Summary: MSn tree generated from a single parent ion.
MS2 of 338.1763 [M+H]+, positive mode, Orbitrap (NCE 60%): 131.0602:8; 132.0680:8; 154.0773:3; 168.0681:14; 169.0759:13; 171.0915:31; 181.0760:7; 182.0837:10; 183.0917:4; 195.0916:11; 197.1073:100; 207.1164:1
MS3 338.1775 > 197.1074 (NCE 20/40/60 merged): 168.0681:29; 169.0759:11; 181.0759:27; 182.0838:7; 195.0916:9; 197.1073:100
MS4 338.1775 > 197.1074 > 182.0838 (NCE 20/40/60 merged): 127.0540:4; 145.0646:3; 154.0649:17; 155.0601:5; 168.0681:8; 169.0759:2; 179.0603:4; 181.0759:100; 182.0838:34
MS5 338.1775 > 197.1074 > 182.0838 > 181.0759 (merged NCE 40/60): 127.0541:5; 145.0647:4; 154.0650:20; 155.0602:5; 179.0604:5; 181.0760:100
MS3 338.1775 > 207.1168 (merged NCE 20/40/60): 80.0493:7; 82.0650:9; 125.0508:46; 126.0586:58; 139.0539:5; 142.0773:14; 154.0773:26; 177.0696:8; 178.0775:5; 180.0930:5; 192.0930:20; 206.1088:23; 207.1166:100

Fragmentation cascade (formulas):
C19H21FN5+ -(C6H8FN3)-> C13H13N2+ -(CH3)-> C12H10N2+ -(H)-> C12H9N2+
1. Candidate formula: C19H20FN5
2. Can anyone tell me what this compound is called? 2-[1-(6-ethyl-5-fluoropyrimidin-4-yl)piperidin-4-yl]-1,8-naphthyridine
3. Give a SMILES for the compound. CCc1ncnc(N2CCC(c3ccc4cccnc4n3)CC2)c1F
